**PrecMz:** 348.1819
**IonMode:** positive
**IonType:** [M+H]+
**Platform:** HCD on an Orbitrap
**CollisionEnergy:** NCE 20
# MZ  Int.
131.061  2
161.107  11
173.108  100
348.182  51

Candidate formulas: C20H21N5O (0.0 ppm), C12H23ClFN9 (-0.8 ppm), C13H27F2NO7 (-2.7 ppm), C10H27FN5O5P (+3.6 ppm); 20 CHNOPSFCl formulas within 5 ppm. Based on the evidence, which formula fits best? C20H21N5O. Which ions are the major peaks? 173.108 C11H13N2+, 161.107 C10H13N2+. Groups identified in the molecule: amide; benzene ring; imidazole; pyrazole. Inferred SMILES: CC(C)n1cnc2cc(CNC(=O)c3nn(C)c4ccccc34)ccc21. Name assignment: 1-METHYL-N-{[1-(PROPAN-2-YL)-1H-1,3-BENZODIAZOL-5-YL]METHYL}-1H-INDAZOLE-3-CARBOXAMIDE.
